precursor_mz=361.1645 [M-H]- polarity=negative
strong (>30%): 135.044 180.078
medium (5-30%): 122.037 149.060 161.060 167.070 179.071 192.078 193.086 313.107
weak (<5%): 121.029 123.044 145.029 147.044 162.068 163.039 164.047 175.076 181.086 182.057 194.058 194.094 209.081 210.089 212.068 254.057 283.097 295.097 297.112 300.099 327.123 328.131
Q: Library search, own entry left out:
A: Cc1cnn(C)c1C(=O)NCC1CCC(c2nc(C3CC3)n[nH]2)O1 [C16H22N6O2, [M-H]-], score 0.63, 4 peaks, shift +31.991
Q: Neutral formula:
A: C20H26O6
Q: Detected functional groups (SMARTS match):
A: phenol; alcohol; methoxy; benzene ring
Q: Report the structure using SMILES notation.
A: COc1cc(CC(CO)c2cc(CCCO)cc(OC)c2O)ccc1O
Q: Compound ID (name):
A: Tetrahydrodehydrodiconiferyl alcohol
Q: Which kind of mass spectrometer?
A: Orbitrap ID-X
Q: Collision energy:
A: 60% (normalized)
